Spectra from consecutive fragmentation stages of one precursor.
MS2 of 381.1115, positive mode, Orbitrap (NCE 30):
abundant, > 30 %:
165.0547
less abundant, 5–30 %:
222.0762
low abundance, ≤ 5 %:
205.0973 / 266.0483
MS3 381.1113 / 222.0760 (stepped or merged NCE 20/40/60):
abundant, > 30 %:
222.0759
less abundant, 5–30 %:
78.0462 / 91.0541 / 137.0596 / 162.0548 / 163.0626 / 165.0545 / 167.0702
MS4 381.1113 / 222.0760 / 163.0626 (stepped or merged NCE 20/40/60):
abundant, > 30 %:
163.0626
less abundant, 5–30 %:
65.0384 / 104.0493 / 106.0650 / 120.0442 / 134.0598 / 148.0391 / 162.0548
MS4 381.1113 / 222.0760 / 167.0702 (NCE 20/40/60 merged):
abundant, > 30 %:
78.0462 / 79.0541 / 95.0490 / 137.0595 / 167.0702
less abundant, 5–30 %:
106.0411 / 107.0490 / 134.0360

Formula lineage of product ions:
C17H21N2O6S+, minus C6H9NO2S gives C11H12NO4+, minus C2H3O2 gives C9H9NO2+
C17H21N2O6S+, minus C6H9NO2S gives C11H12NO4+, minus C2HNO gives C9H11O3+
Adduct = [M+H]+
Formula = C17H20N2O6S
Class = Organic acids and derivatives > Carboxylic acids and derivatives > Amino acids, peptides, and analogues
Smiles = COc1cccc(OC)c1C(=O)NC1C(=O)N2C1SC(C)(C)C2C(=O)O
Name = methicillin
Reported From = Tanacetum argenteum
